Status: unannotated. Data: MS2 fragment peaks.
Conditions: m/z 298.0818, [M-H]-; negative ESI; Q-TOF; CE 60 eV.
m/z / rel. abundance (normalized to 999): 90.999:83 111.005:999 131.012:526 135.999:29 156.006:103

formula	C13H12F3N3O2
smiles	Fc1cc(CNc2nnc(C3CCCO3)o2)cc(F)c1F
